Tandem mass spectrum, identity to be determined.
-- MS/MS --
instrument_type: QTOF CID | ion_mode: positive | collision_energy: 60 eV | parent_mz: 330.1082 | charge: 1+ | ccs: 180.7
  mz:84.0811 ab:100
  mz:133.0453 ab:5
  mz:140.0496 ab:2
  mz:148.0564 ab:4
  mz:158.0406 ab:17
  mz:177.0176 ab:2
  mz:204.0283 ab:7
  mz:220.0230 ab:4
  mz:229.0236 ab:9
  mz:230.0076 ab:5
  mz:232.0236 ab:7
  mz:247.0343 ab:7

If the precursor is [M+H]+, then M = 330.1082 - 1.0073 = 329.1009 Da.
Formula: C17H16FN3OS, +3.4 ppm, RDBE 11 (one of 62 candidates at 10 ppm).
Given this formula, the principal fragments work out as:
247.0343 C12H8FN2OS+, loss of C5H9N
230.0076 C12H5FNOS+, loss of C5H12N2
229.0236 C12H6FN2S+, loss of C5H11NO
84.0811 C5H10N+, loss of C12H7FN2OS
Fragments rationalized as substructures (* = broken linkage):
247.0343 *c1nc2cc(-c3ccc(F)cc3)sc2c(=O)[nH]1
84.0811 *CN1CCCC1
Record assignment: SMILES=O=c1[nH]c(CN2CCCC2)nc2cc(-c3ccc(F)cc3)sc12; formula=C17H16FN3OS
